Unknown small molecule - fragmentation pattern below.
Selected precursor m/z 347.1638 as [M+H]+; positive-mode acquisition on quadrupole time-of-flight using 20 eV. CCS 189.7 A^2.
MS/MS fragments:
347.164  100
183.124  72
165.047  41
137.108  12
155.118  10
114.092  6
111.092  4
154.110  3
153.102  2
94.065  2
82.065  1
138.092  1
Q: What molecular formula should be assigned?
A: C18H23ClN4O
Q: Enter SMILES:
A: OC1CCN(Cc2cn(C3CCCc4ccc(Cl)cc43)nn2)CC1
